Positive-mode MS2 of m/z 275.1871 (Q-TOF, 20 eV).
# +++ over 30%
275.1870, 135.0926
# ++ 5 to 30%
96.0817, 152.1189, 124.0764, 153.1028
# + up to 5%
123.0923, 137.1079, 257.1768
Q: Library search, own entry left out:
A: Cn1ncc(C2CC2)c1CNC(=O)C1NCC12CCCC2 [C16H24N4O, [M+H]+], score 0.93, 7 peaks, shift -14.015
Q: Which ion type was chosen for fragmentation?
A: [M+H]+
Q: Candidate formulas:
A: C15H22N4O (+1.7 ppm), C12H23FN4O2 (-2.5 ppm), C14H27ClN2O (-5.0 ppm); 8 CHNOPSFCl formulas within 10 ppm
Q: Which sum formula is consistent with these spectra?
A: C15H22N4O
Q: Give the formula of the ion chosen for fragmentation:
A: C15H23N4O+
Q: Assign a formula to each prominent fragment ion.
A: 153.1028 C8H13N2O+; 152.1189 C8H14N3+; 135.0926 C8H11N2+; 124.0764 C7H10NO+; 123.0923 C7H11N2+; 96.0817 C6H10N+
Q: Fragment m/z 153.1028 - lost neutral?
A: C7H10N2
Q: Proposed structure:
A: Cn1nc(C2CC2)cc1CNC(=O)C12CCC1CNC2
